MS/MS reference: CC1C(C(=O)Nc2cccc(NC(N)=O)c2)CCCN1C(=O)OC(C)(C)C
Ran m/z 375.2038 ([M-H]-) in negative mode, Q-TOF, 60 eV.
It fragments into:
<5% | 124.0762 [C7H10NO-]
5-30% | 133.0407 [C7H5N2O-],141.1032 [C7H13N2O-],232.1466 [C13H18N3O-]
>30% | 107.0615 [C6H7N2-]
